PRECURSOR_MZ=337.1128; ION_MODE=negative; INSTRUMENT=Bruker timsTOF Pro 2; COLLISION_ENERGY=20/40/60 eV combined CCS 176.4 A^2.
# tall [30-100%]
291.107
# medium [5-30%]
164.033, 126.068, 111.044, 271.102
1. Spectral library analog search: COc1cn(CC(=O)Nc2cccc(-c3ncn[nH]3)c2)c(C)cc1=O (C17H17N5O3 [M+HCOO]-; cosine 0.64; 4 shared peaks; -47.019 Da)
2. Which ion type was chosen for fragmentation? [M+HCOO]-
3. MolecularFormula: C11H15F3N4O2
4. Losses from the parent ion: CH2O2 (formic acid from the adduct) to 291.107
5. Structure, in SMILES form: COc1nn(C)cc1NC(=O)NCC1CC1C(F)(F)F
